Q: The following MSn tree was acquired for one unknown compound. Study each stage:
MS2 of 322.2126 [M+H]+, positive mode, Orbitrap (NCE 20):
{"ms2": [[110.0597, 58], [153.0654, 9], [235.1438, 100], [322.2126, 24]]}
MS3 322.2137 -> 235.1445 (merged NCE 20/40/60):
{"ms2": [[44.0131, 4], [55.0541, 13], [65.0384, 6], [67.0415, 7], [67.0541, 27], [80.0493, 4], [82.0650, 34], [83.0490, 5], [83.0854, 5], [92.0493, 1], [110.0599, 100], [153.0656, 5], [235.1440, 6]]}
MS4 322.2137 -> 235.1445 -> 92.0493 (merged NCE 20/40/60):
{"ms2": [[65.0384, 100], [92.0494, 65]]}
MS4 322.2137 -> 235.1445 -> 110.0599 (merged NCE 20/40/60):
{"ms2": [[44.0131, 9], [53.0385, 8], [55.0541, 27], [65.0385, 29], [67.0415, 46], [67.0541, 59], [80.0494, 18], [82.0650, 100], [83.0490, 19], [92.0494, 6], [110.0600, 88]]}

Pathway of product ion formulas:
C17H28N3O3+ -(C4H9NO)-> C13H19N2O2+ -(C7H13NO2)-> C6H6N+
C17H28N3O3+ -(C4H9NO)-> C13H19N2O2+ -(C7H11NO)-> C6H8NO+
Formula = C17H27N3O3
Smiles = O=C(NCC(c1ccco1)N1CCOCC1)NC1CCCCC1
